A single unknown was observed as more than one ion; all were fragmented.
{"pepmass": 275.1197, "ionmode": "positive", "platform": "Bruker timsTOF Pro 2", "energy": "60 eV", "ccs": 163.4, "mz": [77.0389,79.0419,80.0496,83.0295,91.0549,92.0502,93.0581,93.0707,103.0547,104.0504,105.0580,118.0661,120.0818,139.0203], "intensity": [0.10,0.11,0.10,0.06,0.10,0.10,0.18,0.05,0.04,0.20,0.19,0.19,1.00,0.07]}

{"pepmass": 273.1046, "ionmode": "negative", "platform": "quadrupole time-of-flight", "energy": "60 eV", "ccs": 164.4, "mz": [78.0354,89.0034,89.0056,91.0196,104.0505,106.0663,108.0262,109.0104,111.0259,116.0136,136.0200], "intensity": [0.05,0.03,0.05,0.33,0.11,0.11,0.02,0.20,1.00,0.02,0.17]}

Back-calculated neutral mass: 274.1124 from 275.1197 as [M+H]+, 274.1119 from 273.1046 as [M-H]-.
Question: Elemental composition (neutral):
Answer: C15H15FN2O2
Question: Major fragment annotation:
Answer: from the [M+H]+ precursor, 139.0203 C7H4FO2+, 83.0295 C5H4F+, 80.0496 C5H6N+, 79.0419 C5H5N+, 77.0389 C6H5+
Question: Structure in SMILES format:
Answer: CC(CNC(=O)c1cc(F)ccc1O)c1ccncc1
